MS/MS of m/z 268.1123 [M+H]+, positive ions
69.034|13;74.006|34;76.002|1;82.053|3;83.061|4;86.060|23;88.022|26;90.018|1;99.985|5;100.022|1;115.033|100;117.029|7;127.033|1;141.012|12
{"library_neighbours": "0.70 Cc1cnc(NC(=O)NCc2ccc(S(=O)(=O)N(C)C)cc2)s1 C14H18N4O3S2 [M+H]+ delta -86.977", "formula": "C12H17N3O2S", "groups": "amide", "smiles": "Cc1cc(NC(=O)CCCNC(=O)C2CC2)sn1", "instrument": "Bruker timsTOF Pro 2", "collision_energy": "60 eV", "ccs": "161.0"}
